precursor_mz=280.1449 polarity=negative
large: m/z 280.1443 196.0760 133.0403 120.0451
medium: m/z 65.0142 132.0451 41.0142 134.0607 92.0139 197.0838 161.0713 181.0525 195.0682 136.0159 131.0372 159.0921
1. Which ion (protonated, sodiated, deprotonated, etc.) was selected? [M-H]-
2. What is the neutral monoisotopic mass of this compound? 281.1528
3. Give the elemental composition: C17H19N3O
4. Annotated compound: phentolamine
5. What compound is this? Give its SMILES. c1(N(CC2=NCCN2)c2ccc(C)cc2)cccc(O)c1
6. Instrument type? Orbitrap ID-X, MSn scans merged into one pseudo-MS2
7. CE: stepped or merged NCE 20/30/40/60
